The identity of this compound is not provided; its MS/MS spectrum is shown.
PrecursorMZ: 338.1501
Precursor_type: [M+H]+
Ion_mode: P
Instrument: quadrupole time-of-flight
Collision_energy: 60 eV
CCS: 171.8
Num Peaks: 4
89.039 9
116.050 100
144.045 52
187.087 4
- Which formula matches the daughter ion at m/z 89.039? C7H5+
- Candidate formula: C19H19N3O3
- Deduced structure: CC(=O)Nc1cccc(OCCNC(=O)c2ccc3cc[nH]c3c2)c1
- What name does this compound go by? N-[2-(3-acetamidophenoxy)ethyl]-1H-indole-6-carboxamide
